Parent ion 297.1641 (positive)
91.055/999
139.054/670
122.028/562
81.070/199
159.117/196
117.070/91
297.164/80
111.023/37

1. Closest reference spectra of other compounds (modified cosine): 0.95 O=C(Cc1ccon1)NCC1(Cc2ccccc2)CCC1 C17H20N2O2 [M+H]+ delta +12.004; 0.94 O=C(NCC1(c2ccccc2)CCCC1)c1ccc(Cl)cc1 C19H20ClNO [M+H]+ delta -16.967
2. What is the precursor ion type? [M+H]+
3. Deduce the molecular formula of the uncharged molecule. C15H24N2O2S
4. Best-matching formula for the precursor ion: C15H25N2O2S+
5. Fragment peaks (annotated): 122.028 C3H8NO2S+; 91.055 C7H7+; 81.070 C6H9+
6. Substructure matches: sulfonamide; benzene ring
7. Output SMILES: c1cccc(CC2(CNS(=O)(=O)N(C)CC)CCC2)c1
8. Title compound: {[(1-benzylcyclobutyl)methyl]sulfamoyl}(ethyl)methylamine
9. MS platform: Bruker timsTOF Pro 2
10. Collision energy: 20 eV
11. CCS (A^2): 164.0
